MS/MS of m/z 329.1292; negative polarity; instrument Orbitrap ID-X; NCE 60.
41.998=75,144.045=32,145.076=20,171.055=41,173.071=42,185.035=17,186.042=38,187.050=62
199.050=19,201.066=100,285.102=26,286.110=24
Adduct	[M-H]-
Neutral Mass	330.1368
Formula	C21H18N2O2
Fragments	285.102 C19H13N2O-, 201.066 C11H9N2O2-, 187.050 C10H7N2O2-, 186.042 C10H6N2O2-, 173.071 C10H9N2O-, 171.055 C10H7N2O-, 144.045 C9H6NO-, 41.998 CNO-
Diagnostic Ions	41.998 = cyanate
Rdbe	14
Groups	amide, lactam, benzene ring
Smiles	CN1C(=O)CCc2cc(NC(=O)c3cccc4ccccc34)ccc21
